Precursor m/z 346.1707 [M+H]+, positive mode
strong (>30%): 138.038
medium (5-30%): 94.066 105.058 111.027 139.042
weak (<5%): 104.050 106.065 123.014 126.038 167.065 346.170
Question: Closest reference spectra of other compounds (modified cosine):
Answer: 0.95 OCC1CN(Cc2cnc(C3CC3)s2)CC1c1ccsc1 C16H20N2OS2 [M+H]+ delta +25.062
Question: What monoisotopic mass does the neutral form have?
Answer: 345.1623
Question: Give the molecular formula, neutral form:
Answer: C17H23N5OS
Question: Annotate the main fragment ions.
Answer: 138.038 C7H8NS+; 123.014 C6H5NS+; 105.058 C7H7N+; 104.050 C7H6N+; 94.066 C6H8N+
Question: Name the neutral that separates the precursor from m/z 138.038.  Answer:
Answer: C10H16N4O
Question: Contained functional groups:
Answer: lactam, secondary amine, pyrazole, thiazole
Question: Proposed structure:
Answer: CN1C(=O)CC(CNCc2cnc(C3CC3)s2)C1c1cnn(C)c1
Question: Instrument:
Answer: Bruker timsTOF Pro 2
Question: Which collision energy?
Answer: 20/40/60 eV combined
